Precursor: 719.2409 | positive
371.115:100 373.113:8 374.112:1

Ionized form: [2M+Na]+. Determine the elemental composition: C16H20N4O3S. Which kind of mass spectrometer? Bruker timsTOF Pro 2. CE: 20 eV. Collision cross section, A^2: 248.5.
